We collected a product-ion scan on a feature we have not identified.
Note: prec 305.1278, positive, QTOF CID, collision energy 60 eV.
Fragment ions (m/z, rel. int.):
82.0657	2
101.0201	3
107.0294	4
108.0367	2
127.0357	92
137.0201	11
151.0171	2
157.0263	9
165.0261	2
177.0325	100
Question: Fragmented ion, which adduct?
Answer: [M+H]+
Question: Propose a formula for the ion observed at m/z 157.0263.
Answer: C8H4F3+
Question: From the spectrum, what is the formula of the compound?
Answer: C14H16F4N2O
Question: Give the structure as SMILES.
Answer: CC1CN(Cc2ccc(F)c(C(F)(F)F)c2)CC1C(N)=O
